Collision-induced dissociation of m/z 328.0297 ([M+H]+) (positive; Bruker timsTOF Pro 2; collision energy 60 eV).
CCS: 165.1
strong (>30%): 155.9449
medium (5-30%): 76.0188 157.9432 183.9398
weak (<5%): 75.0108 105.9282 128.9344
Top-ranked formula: C12H14BrN3O3. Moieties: amide; methoxy; pyridine; pyrrolidine; aryl bromide. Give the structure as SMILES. COC1CC(C(N)=O)N(C(=O)c2cncc(Br)c2)C1.
